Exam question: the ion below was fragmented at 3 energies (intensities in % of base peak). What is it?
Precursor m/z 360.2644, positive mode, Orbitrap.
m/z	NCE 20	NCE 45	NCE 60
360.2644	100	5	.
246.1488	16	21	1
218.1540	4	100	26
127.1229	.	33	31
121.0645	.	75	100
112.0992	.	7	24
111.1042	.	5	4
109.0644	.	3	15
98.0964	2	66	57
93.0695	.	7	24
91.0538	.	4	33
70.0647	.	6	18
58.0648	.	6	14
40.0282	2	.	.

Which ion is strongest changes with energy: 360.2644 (C21H34N3O2+) at the low end, 121.0645 (C8H9O+) at the high end.
{"adduct": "[M+H]+", "fragments": "246.1488 C15H20NO2+; 218.1540 C14H20NO+; 127.1229 C7H15N2+; 121.0645 C8H9O+; 112.0992 C6H12N2+; 109.0644 C7H9O+; 98.0964 C6H12N+; 93.0695 C7H9+", "formula": "C21H33N3O2", "smiles": "Cc1ccccc1OCC(=O)N1CCC(CN2CCN(C)CC2C)CC1"}
